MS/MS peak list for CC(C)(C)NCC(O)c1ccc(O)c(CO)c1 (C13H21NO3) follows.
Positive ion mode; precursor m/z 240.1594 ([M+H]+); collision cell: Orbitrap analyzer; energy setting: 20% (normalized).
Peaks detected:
148.075 100
166.086 54
222.149 36
240.159 4
57.070 3
